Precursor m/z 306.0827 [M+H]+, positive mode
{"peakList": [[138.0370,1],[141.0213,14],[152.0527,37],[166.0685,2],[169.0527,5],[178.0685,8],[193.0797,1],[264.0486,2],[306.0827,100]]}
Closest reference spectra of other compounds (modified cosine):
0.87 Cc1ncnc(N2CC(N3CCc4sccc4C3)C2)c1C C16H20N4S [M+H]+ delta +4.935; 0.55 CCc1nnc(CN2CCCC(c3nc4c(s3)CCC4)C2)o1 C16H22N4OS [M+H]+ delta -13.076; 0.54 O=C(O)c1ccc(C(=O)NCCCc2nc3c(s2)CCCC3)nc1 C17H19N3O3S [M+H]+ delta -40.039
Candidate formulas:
C15H16ClN3S (+0.3 ppm), C9H17F2NO6S (+3.1 ppm), C9H20FNO5S2 (-4.2 ppm), C11H14F2N3O3P (+4.4 ppm); 25 CHNOPSFCl formulas within 5 ppm
Write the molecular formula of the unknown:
C15H16ClN3S
Ion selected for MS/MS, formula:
C15H17ClN3S+
Compound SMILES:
Clc1cnccc1N1CC(N2CCc3sccc3C2)C1
MS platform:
Orbitrap ID-X
Which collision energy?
20% (normalized)
